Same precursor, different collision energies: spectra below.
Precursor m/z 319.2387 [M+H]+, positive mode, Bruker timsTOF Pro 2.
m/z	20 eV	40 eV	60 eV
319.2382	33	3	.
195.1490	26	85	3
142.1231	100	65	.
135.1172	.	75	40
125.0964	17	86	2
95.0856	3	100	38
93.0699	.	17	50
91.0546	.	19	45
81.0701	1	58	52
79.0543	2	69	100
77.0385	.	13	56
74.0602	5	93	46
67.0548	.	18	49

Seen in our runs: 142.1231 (C8H16NO+) tops the low-energy scan, 79.0543 (C6H7+) tops the high-energy scan.
Fragments	195.1490 C11H19N2O+; 142.1231 C8H16NO+; 135.1172 C10H15+; 125.0964 C8H13O+; 95.0856 C7H11+; 93.0699 C7H9+; 91.0546 C7H7+; 81.0701 C6H9+
Formula	C19H30N2O2
Smiles	O=C(NC1CCOC2(CCC2)C1)NC1CC2CC1C1CCCC21
